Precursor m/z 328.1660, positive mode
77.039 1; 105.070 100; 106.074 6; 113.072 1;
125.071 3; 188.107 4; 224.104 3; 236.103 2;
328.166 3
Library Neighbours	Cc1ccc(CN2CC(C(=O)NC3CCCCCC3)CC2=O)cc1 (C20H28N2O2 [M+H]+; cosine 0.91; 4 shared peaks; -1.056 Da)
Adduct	[M+H]+
Candidate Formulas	C18H21N3O3 (+1.3 ppm), C10H25N5O5S (+3.3 ppm), C11H26FN5OS2 (+7.5 ppm); 36 CHNOPSFCl formulas within 10 ppm
Formula	C18H21N3O3
Precursor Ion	C18H22N3O3+
Smiles	N(Cc1cc(C)on1)C(=O)C1CCC(=O)N1Cc1ccc(C)cc1
Instrument	Bruker timsTOF Pro 2
Collision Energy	20 eV
Ccs	178.6
